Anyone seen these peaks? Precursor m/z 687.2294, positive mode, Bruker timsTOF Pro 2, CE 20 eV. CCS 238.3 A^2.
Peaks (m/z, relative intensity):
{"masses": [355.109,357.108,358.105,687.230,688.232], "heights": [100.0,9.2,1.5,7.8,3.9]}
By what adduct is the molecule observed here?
[2M+Na]+
Formula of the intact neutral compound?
C17H20N2O3S
PRECURSOR_FORMULA:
C34H40N4NaO6S2+
RDBE:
9
